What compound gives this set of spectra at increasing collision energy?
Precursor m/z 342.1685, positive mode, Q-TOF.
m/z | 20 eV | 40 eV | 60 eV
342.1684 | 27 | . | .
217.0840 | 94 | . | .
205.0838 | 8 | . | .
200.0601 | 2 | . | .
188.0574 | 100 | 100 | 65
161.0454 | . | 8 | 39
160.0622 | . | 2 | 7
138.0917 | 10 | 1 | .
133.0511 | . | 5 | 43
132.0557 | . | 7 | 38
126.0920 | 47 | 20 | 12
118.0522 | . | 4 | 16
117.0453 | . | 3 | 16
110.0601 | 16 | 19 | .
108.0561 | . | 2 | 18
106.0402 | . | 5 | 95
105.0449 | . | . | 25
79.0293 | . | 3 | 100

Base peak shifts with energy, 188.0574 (C8H6N5O+) first, then 79.0293 (C4H3N2+) at the top of the ramp.
{"adduct": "[M+H]+", "fragments": "217.0840 C9H9N6O+, 188.0574 C8H6N5O+, 132.0557 C7H6N3+, 126.0920 C7H12NO+, 118.0522 C7H6N2+, 117.0453 C7H5N2+, 110.0601 C6H8NO+, 105.0449 C6H5N2+", "formula": "C16H19N7O2", "name": "3-[(3,5-diethyl-1,2-oxazol-4-yl)methyl]-1-[1-(pyrimidin-2-yl)-1H-pyrazol-4-yl]urea", "smiles": "CCc1noc(CC)c1CNC(=O)Nc1cnn(-c2ncccn2)c1"}
